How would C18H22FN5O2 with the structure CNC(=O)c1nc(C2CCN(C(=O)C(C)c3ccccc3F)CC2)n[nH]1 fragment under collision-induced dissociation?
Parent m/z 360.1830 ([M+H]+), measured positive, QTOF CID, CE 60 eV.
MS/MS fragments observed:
strong (>30%): 103.0545 123.0607
medium (5-30%): 123.0919 77.0385 179.0932 94.0654 95.0726 82.0652
weak (<5%): 96.0806 122.0602
CCS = 187.0
